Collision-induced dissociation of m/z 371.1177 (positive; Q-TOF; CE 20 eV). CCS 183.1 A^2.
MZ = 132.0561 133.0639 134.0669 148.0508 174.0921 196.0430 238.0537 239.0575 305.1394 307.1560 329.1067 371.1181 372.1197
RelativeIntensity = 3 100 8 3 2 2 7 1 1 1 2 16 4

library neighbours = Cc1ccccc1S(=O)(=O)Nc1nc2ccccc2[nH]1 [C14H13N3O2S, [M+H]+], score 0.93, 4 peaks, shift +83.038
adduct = [M+H]+
formula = C18H18N4O3S
fragments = 238.0537 C11H12NO3S+
smiles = CC(=O)N1c2ccc(S(=O)(=O)Nc3cccc4cn[nH]c34)cc2CC1C
name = 1-acetyl-N-(1H-indazol-7-yl)-2-methyl-2,3-dihydro-1H-indole-5-sulfonamide
